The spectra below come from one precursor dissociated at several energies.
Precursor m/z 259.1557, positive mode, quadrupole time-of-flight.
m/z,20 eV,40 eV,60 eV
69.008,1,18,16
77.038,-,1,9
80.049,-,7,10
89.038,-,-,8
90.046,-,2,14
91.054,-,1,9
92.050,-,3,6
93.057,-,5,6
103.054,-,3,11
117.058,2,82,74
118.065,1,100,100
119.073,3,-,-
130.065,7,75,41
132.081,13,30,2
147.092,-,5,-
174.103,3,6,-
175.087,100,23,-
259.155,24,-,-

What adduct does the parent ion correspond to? [M+H]+. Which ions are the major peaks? 132.081 C9H10N+, 130.065 C9H8N+, 118.065 C8H8N+, 117.058 C8H7N+, 103.054 C8H7+, 90.046 C7H6+, 69.008 C2HN2O+. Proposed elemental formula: C14H18N4O. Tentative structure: CC(C)c1noc(N2CCCC2c2cccnc2)n1.
